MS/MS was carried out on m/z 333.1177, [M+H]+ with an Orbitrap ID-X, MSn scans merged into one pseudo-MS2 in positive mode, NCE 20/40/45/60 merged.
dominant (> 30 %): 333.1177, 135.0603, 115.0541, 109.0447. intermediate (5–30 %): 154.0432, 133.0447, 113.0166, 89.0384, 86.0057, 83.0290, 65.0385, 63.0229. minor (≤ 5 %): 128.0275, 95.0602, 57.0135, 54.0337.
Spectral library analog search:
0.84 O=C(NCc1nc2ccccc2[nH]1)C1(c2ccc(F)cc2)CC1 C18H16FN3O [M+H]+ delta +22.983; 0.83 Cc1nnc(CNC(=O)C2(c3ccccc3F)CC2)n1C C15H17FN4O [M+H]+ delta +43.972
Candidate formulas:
C16H17FN4OS (-0.9 ppm), C16H23ClFO2P (-1.2 ppm), C11H17F5N4S (+3.1 ppm), C12H20ClF3N2O3 (-3.1 ppm), C11H26ClN2O3PS (+4.2 ppm); 37 CHNOPSFCl formulas within 5 ppm
What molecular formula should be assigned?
C16H17FN4OS
Note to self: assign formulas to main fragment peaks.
135.0603 C9H8F+; 115.0541 C9H7+; 109.0447 C7H6F+
Propose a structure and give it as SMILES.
Cc1nnc(N2CC(NC(=O)C3(c4ccc(F)cc4)CC3)C2)s1
